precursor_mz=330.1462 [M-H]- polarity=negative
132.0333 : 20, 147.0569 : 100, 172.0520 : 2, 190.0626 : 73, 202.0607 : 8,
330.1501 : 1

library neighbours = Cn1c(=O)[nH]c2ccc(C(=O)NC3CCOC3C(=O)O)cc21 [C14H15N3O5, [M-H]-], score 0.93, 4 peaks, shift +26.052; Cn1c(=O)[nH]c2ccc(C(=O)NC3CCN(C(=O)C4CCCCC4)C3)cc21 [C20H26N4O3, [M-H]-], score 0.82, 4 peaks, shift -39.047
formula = C17H21N3O4
precursor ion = C17H20N3O4-
smiles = OC(=O)C1(CNC(=O)c2ccc3[nH]c(=O)n(C)c3c2)CCCCC1
name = 1-{[(3-methyl-2-oxo-2,3-dihydro-1H-1,3-benzodiazol-5-yl)formamido]methyl}cyclohexane-1-carboxylic acid
instrument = Bruker timsTOF Pro 2
collision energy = 40 eV
ccs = 184.8
